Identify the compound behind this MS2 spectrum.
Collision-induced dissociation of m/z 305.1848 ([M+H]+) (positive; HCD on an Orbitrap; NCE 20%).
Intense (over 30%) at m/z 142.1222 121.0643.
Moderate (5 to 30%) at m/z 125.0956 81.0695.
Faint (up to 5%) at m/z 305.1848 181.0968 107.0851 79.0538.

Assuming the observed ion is [M+H]+, M is 305.1848 - 1.0073 = 304.1775 Da.
Within 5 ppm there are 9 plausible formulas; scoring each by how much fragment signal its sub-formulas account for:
C11H25N6O2P -0.5 ppm, 100%
C10H21FN8O2 +1.2 ppm, 100%
C17H24N2O3 -3.8 ppm, 100%
C15H23F3N2O +4.2 ppm, 99%
C13H20N8O +5.0 ppm, 99%
Candidates C17H24N2O3 and C11H25N6O2P share identical fragment coverage; final call C17H24N2O3 (-3.8 ppm, RDBE 7).
Candidate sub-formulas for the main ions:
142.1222 C8H16NO+, loss of C9H9NO2
125.0956 C8H13O+, loss of C9H12N2O2
121.0643 C8H9O+, loss of C9H16N2O2; methoxybenzyl
81.0695 C6H9+, loss of C11H16N2O3
Bond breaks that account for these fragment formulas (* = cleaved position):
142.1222 *NC1CCC12CCOCC2
125.0956 *C1CCC12CCOCC2
121.0643 *Cc1ccc(OC)cc1
The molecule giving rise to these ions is COc1ccc(CNC(=O)NC2CCC23CCOCC3)cc1 (C17H24N2O3).
